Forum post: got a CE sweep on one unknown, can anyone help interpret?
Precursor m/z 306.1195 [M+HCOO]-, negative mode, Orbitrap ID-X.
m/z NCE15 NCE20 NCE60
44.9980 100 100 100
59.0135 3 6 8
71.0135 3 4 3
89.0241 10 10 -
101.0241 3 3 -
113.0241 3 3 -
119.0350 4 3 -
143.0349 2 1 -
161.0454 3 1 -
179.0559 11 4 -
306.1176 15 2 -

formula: C11H19NO6
class: Organic oxygen compounds > Organooxygen compounds > Carbohydrates and carbohydrate conjugates
smiles: CC(C#N)C(C)OC1OC(CO)C(O)C(O)C1O
